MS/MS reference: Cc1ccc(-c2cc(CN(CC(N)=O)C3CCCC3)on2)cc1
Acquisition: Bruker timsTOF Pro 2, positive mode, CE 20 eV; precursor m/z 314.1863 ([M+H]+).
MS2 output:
strong [>30%] | 201.1027 [C12H13N2O+] 229.0980 [C13H13N2O2+] 246.1241 [C13H16N3O2+] 269.1658 [C17H21N2O+] 314.1873 [C18H24N3O2+]
medium [5-30%] | 144.0816 [C10H10N+] 172.0766 [C11H10NO+]
CCS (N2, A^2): 181.1
